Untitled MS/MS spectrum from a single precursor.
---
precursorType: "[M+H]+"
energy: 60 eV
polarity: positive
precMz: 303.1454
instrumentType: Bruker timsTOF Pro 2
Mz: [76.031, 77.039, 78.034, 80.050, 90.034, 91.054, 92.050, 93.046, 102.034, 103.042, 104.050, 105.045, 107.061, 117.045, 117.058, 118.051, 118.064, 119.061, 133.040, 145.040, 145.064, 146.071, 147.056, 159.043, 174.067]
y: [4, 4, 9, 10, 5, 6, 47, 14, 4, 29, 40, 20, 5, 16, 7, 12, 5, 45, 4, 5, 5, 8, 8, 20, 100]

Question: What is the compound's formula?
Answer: C15H18N4O3
Question: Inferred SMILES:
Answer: Cn1ncc(C(=O)N2CCCC2CC(=O)O)c1-n1cccc1
